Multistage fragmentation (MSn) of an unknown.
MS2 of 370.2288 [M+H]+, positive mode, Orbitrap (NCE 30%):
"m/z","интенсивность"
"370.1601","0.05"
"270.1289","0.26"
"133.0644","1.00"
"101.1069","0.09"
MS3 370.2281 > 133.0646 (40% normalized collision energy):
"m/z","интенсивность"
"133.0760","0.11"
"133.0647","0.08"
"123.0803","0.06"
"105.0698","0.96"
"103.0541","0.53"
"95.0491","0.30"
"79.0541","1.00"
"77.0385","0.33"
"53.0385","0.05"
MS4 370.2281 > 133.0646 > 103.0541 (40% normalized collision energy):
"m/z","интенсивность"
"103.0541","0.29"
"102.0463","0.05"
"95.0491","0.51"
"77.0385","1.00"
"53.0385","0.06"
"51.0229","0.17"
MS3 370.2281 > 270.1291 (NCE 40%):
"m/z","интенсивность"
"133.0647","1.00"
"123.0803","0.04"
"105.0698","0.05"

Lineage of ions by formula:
C22H29FN3O+ -(C13H20FN3)-> C9H9O+ -(CH2O)-> C8H7+
C22H29FN3O+ -(C5H12N2)-> C17H17FNO+
Formula: C22H28FN3O
Smiles: Cc1ccc(C(=O)NCC(c2ccc(F)cc2)N2CCN(C)CC2)cc1C
